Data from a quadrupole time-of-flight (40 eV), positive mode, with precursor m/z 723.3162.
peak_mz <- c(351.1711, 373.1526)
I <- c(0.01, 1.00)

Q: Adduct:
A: [2M+Na]+
Q: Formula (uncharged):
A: C21H22N2O3
Q: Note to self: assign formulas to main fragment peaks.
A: 373.1526 C21H22N2NaO3+
